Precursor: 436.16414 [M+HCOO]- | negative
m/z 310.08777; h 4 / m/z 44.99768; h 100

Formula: C20H26ClN3O3
Fragments: 44.99768 CHO2-
Groups: alcohol, carbamate, pyridine, piperidine, aryl chloride
Smiles: CC(C)(C)OC(=O)N1CCC(C(C)(O)c2ccc3cnc(Cl)cc3n2)CC1
Instrument: Orbitrap ID-X
Collision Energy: NCE 15
